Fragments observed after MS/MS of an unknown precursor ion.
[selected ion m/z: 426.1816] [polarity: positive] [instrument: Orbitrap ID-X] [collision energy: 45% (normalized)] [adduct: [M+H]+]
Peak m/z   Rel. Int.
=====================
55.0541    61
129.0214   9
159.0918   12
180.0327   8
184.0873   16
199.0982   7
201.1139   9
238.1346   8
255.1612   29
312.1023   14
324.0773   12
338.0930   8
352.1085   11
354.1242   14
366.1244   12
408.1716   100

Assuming [M+H]+, subtracting the adduct gives 426.1816 - 1.0073 = 425.1743 Da for the neutral.
formula_candidates=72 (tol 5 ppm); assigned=C21H24ClN7O; error=+2.9 ppm; rdbe=13
Working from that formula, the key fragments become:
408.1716 C21H23ClN7+, loss of water (H2O)
354.1242 C17H17ClN7+, loss of C4H8O
324.0773 C15H11ClN7+, loss of C6H14O
184.0873 C11H10N3+, loss of C10H15ClN4O
55.0541 C4H7+, loss of C17H18ClN7O
Conclusion: Vps34-IN-1, C21H24ClN7O, n1ccc(-c2cnc(NCC(C)(C)O)nc2CC2CC2)nc1Nc1ccnc(Cl)c1.
